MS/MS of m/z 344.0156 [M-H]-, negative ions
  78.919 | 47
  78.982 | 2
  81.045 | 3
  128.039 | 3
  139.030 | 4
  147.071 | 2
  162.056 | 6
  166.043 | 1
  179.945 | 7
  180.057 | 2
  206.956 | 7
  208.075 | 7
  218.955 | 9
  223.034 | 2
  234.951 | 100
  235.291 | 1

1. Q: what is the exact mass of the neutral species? 345.0225
2. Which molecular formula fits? C14H12BrN5O
3. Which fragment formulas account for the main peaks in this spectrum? 218.955 C9H4BrN2-, 139.030 C9H3N2-, 78.919 Br-
4. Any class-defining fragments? 78.919 = bromide
5. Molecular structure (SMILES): Cn1nccc1C(=O)Nc1cnn(-c2ccccc2Br)c1
6. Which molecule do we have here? N-[1-(2-bromophenyl)-1H-pyrazol-4-yl]-1-methyl-1H-pyrazole-5-carboxamide
7. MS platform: Bruker timsTOF Pro 2
8. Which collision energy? 40 eV
9. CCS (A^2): 174.3
